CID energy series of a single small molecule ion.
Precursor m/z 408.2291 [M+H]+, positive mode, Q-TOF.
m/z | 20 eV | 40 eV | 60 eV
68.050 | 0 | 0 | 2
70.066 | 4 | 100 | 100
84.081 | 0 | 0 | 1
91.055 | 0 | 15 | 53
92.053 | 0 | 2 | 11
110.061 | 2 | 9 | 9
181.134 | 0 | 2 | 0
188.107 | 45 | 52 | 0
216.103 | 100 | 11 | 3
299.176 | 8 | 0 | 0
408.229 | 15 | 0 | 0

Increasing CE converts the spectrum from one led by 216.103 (C13H14NO2+) to one led by 70.066 (C4H8N+).
Main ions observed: 216.103 C13H14NO2+; 188.107 C12H14NO+; 91.055 C7H7+; 70.066 C4H8N+
Based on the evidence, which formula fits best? C24H29N3O3
What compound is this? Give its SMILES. Cc1cccnc1OC1CCN(C(=O)C2CCCN2C(=O)Cc2ccccc2)CC1
